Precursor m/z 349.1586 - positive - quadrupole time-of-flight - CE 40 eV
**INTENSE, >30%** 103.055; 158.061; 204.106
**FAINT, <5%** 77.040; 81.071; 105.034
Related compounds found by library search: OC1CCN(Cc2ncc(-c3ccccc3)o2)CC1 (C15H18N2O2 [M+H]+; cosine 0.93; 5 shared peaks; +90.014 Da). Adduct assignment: [M+H]+. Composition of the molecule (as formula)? C18H24N2O3S. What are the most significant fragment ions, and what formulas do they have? 204.106 C9H18NO2S+; 158.061 C10H8NO+; 81.071 C6H9+. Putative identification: 2-methanesulfonyl-N-methyl-N-[(5-phenyl-1,3-oxazol-2-yl)methyl]cyclohexan-1-amine. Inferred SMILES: CN(Cc1ncc(-c2ccccc2)o1)C1CCCCC1S(C)(=O)=O.
